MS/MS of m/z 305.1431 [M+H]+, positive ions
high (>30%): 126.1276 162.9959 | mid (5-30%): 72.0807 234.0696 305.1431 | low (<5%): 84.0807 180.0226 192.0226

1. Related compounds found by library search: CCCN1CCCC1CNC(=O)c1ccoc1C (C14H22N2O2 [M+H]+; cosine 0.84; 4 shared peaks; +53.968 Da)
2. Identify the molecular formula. C15H20N4OS
3. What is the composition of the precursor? C15H21N4OS+
4. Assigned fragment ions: 234.0696 C11H12N3OS+; 162.9959 C7H3N2OS+; 126.1276 C8H16N+
5. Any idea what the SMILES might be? O=C(NCCCCN1CCCC1)c1ccc2nsnc2c1
6. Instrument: Orbitrap ID-X
7. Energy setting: NCE 45%
